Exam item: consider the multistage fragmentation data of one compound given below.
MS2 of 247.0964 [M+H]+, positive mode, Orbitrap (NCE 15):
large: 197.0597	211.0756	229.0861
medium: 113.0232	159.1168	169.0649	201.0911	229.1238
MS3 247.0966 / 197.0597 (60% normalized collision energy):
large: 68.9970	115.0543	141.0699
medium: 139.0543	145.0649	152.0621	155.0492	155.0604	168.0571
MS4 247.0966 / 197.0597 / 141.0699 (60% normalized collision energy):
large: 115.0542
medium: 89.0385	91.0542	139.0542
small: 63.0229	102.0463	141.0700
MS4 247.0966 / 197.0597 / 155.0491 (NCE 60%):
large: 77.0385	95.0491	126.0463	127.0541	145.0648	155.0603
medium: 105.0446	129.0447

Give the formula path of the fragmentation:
C14H15O4+, minus CH6O2 gives C13H9O2+, minus C2O2 gives C11H9+
C14H15O4+, minus CH6O2 gives C13H9O2+, minus C2H2O gives C11H7O+
Which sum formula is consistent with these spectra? C14H14O4
Resolved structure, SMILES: COC1=CC(=O)OC(C=Cc2ccccc2)C1O
